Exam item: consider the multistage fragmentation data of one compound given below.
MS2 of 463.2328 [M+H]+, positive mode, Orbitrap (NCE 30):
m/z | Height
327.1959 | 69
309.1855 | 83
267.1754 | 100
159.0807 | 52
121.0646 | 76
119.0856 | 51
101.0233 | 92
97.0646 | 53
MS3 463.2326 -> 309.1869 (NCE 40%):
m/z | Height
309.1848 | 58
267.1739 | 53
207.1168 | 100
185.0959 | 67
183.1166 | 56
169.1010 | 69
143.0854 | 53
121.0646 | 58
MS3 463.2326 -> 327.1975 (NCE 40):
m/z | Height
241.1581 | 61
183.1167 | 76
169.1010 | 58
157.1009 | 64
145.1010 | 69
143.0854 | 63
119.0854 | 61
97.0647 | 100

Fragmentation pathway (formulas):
C25H35O8+ -(C4H10O6)-> C21H25O2+
C25H35O8+ -(C4H8O5)-> C21H27O3+
Formula	C25H34O8
Name	hydrocortisone hemisuccinate
Smiles	C1CC(=O)C=C2CCC3C(C(O)CC4(C)C3CCC4(O)C(=O)COC(=O)CCC(=O)O)C12C
